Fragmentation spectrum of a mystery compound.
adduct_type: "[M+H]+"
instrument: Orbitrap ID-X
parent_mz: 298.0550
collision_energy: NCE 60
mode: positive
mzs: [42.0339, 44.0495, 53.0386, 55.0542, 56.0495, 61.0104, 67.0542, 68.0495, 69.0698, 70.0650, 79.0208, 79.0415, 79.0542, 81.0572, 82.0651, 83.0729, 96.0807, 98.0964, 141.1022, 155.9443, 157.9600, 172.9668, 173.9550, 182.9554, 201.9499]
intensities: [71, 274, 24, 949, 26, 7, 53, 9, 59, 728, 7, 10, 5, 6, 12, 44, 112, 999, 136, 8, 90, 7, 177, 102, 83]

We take [M+H]+, so the intact neutral weighs 298.0550 - 1.0073 = 297.0477 Da.
Allowing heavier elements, C12H16BrN3O fits at +0.2 ppm (RDBE 6).
Main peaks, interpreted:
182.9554 C6H4BrN2+, loss of C6H13NO
141.1022 C7H13N2O+, loss of C5H4BrN
98.0964 C6H12N+, loss of C6H5BrN2O
96.0807 C6H10N+, loss of C6H7BrN2O
70.0650 C4H8N+, loss of C8H9BrN2O
55.0542 C4H7+, loss of C8H10BrN3O
44.0495 C2H6N+, loss of C10H11BrN2O
Best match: 3-Bromo-N-(1-methylpiperidin-4-yl)picolinamide (C12H16BrN3O), SMILES CN1CCC(NC(=O)c2ncccc2Br)CC1
